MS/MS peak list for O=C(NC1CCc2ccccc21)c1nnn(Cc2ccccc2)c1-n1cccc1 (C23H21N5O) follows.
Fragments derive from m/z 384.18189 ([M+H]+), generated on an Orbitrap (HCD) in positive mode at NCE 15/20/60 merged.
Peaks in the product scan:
strong (>30%): 91.05395 [C7H7+] 117.06971 [C9H9+] 268.11948 [C14H14N5O+]
medium (5-30%): 115.05397 [C9H7+] 195.09175 212.11849 223.08685 251.09299 [C14H11N4O+]
weak (<5%): 149.05833 168.08091
